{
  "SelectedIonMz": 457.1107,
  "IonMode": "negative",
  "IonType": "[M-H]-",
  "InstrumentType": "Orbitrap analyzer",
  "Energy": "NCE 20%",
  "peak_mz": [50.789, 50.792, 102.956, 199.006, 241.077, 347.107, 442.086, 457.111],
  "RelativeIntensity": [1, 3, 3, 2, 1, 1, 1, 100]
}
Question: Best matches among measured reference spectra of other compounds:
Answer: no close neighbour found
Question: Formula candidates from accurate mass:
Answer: C22H29Cl2O4P (-0.2 ppm), C19H26N2O7S2 (-0.4 ppm), C15H17ClF6N8 (+2.4 ppm), C11H26Cl2F2N8O3S (-3.0 ppm); 183 CHNOPSFCl formulas within 5 ppm
Question: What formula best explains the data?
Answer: C19H26N2O7S2
Question: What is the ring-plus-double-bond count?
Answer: 8
Question: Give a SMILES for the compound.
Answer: c1(S(=O)(=O)Nc2cc(S(=O)(=O)N(CC)CC)ccc2OC)cc(OC)ccc1OC
